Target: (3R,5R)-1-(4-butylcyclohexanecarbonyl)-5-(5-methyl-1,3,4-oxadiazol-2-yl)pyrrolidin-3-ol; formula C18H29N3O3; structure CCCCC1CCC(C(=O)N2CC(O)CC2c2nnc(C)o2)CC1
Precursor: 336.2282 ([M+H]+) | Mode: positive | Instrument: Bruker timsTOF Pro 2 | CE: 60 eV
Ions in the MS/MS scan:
pic 68.050 intensité 20 [C4H6N+]; pic 69.070 intensité 3 [C5H9+]; pic 81.070 intensité 4 [C6H9+]; pic 83.086 intensité 51 [C6H11+]; pic 85.040 intensité 26 [C3H5N2O+]; pic 86.060 intensité 100 [C4H8NO+]; pic 97.102 intensité 17 [C7H13+].
CCS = 190.2
